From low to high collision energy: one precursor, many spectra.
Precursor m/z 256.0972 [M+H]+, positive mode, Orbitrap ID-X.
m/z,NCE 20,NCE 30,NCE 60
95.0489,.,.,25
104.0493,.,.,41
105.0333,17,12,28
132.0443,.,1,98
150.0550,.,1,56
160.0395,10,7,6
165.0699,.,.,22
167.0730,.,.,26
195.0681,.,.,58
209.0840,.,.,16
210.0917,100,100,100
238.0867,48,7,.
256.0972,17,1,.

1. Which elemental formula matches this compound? C15H13NO3
2. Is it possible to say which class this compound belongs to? Benzenoids > Benzene and substituted derivatives > Benzophenones
3. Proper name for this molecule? Amfenac
4. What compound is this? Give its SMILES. Nc1c(CC(=O)O)cccc1C(=O)c1ccccc1
